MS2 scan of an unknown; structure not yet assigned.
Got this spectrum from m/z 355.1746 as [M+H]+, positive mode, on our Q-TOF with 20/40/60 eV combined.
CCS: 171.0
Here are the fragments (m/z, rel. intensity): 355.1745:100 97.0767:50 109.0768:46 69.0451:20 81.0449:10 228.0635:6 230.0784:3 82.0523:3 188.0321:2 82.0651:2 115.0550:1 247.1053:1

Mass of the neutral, [M+H]+ basis: 355.1746 - 1.0073 = 354.1673 Da
Elemental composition C17H21F3N4O (+1.6 ppm, RDBE 8), picked from 55 formulas within 10 ppm.
Explained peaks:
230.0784 C11H11F3NO+, loss of C6H11N3
228.0635 C11H9F3NO+, loss of C6H13N3
97.0767 C5H9N2+, loss of C12H13F3N2O
82.0523 C4H6N2+, loss of C13H16F3N2O
81.0449 C4H5N2+, loss of C13H17F3N2O
69.0451 C3H5N2+, loss of C14H17F3N2O
Explained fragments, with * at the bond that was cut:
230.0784 *C1CCN(c2cccc(OC(F)(F)F)c2)C1
228.0635 *C1CCN(c2cccc(OC(F)(F)F)c2)C1
97.0767 *c1cncn1CC
69.0451 *c1cncn1*
Match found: C17H21F3N4O / CCn1cncc1CNC1CCN(c2cccc(OC(F)(F)F)c2)C1
